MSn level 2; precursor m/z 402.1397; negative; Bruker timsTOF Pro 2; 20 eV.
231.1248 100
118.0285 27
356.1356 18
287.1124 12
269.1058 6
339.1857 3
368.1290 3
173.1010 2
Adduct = [M+HCOO]-
Candidate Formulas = C15H18F3N5O2 (+0.7 ppm), C20H21ClFN3 (+1.9 ppm), C11H28N5O2PS2 (-2.0 ppm), C11H25FN5O3PS (+4.3 ppm), C12H22F3N5O2S (-8.8 ppm); 63 CHNOPSFCl formulas within 10 ppm
Formula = C15H18F3N5O2
Precursor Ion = C16H19F3N5O4-
Fragments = 356.1356 C15H17F3N5O2-; 231.1248 C12H15N4O-; 118.0285 C7H4NO-
Rdbe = 8
Smiles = O=C1CN(C(=O)C2CCN(c3cnccn3)CC2)CN1CC(F)(F)F
